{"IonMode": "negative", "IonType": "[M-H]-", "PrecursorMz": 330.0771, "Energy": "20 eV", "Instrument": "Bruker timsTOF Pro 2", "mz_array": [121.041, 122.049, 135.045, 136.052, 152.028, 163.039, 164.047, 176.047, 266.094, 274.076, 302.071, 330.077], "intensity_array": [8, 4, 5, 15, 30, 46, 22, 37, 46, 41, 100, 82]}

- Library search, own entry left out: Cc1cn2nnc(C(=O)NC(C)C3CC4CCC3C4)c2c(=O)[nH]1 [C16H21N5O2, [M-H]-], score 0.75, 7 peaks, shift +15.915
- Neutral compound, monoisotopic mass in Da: 331.0836
- From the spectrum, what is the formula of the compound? C15H14ClN5O2
- State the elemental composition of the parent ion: C15H13ClN5O2-
- What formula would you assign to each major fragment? 152.028 C8H7ClN-
- Proposed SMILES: n1nn2cc(C)[nH]c(=O)c2c1C(=O)NCCc1ccccc1Cl
- Name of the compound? N-[2-(2-chlorophenyl)ethyl]-6-methyl-4-oxo-4H,5H-[1,2,3]triazolo[1,5-a]pyrazine-3-carboxamide
